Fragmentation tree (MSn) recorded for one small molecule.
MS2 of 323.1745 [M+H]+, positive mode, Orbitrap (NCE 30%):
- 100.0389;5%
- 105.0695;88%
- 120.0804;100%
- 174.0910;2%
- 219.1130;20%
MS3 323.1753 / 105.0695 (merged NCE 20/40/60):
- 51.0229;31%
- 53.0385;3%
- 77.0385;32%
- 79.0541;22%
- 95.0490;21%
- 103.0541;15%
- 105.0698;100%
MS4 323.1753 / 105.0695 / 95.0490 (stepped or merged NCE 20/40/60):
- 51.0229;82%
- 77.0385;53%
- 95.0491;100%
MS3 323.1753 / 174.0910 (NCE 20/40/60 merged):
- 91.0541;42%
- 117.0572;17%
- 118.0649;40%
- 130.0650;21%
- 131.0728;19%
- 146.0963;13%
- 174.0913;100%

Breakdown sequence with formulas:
C20H23N2O2+, minus C12H14N2O2 gives C8H9+
C20H23N2O2+, minus C9H11NO gives C11H12NO+
Empirical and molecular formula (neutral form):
C20H22N2O2
Assigned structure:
Cc1ccc(N2CC(C(=O)NC(C)c3ccccc3)CC2=O)cc1
